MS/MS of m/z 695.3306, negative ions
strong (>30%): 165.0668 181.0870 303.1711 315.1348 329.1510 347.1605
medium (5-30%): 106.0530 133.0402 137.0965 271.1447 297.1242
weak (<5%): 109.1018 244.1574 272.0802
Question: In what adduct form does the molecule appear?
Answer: [2M-H]-
Question: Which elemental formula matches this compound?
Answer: C18H24N2O5
Question: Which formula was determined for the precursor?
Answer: C36H47N4O10-
Question: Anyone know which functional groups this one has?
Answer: carboxylic acid, amide, methoxy, carbamate, benzene ring
Question: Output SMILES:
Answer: COC(=O)Nc1ccc(NC(=O)CC2(C(=O)O)CCCCCC2)cc1
Question: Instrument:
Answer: Bruker timsTOF Pro 2
Question: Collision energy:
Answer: 60 eV
Question: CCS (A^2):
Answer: 263.5
